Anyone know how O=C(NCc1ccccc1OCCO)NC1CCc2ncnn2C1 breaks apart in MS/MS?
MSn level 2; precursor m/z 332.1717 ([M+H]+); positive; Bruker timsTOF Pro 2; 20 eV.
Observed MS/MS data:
105.0713; 3.5 C8H9+
133.0658; 56.8 C9H9O+
139.0987; 12.7 C6H11N4+
151.0760; 48.2 C9H11O2+
165.0780; 9.5 C7H9N4O+
168.1025; 5.1 C9H14NO2+
182.1043; 3.8 C7H12N5O+
194.1041; 2.6 C8H12N5O+
332.1722; 100.0 C16H22N5O3+
CCS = 173.4
